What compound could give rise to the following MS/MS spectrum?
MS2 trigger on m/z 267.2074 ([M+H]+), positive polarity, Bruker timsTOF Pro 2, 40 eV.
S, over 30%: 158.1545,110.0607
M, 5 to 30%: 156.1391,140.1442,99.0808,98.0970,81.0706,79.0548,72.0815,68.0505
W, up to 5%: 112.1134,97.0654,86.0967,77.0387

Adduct [M+H]+ -> M = 267.2074 - 1.0073 = 266.2001 Da
Got 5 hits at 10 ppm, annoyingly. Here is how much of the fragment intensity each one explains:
C12H27FN2O3 -1.7 ppm, 32%
C15H26N2O2 +2.6 ppm, 89%
C8H23FN8O +8.4 ppm, 8%
best_formula=C15H26N2O2 ppm_error=+2.6 rdbe=4
Taking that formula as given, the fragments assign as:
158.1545 C9H20NO+, loss of C6H7NO
140.1442 C9H18N+, loss of C6H9NO2
110.0607 C6H8NO+, loss of C9H19NO
98.0970 C6H12N+, loss of C9H15NO2
81.0706 C6H9+, loss of C9H18N2O2
79.0548 C6H7+, loss of C9H20N2O2
68.0505 C4H6N+, loss of C11H21NO2
Portions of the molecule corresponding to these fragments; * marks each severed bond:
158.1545 *N(CCC)CC1CCCCO1
110.0607 *Cc1c(C)noc1C
This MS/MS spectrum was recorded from CCCN(Cc1c(C)noc1C)CC1CCCCO1, which has the formula C15H26N2O2.
